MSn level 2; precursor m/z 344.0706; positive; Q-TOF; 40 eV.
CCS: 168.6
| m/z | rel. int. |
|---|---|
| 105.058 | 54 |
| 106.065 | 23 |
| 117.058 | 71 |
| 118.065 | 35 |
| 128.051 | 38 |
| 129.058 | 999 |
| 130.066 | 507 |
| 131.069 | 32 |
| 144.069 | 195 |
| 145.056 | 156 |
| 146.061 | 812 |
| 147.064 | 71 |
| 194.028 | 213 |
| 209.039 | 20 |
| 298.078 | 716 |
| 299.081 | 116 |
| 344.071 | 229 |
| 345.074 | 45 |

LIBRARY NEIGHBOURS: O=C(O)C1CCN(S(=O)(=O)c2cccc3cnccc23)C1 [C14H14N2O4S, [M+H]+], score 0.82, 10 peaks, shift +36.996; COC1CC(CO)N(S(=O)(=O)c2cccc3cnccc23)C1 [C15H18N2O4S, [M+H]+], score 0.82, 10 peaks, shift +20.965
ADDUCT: [M+H]+
CANDIDATE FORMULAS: C24H9NO2 (0.0 ppm), C16H13N3O4S (+1.9 ppm), C12H6F5N7 (+8.3 ppm), C11H11F2N7O2S (-8.7 ppm), C13H9N7O5 (-9.3 ppm); 95 CHNOPSFCl formulas within 10 ppm
FORMULA: C16H13N3O4S
PRECURSOR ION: C16H14N3O4S+
FRAGMENTS: 298.078 C16H14N2O2S+, 130.066 C9H8N+, 129.058 C9H7N+
SMILES: O=S(=O)(NCc1ccc([N+](=O)[O-])cc1)c1cccc2cnccc12
NAME: N-[(4-nitrophenyl)methyl]isoquinoline-5-sulfonamide
